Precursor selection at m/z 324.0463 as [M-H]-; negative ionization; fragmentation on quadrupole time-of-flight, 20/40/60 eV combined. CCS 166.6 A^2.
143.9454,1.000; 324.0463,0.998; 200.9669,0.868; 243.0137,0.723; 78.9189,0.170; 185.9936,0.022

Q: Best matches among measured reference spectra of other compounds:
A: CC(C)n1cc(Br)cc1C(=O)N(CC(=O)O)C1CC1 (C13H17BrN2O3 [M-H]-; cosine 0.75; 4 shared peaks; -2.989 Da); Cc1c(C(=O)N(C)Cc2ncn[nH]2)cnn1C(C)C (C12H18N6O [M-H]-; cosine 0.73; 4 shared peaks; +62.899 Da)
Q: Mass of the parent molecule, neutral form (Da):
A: 325.0538
Q: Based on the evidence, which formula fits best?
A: C12H16BrN5O
Q: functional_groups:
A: amide; aryl bromide
Q: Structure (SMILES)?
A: C(c1nnc[nH]1)N(C)C(=O)c1cc(Br)cn1C(C)C
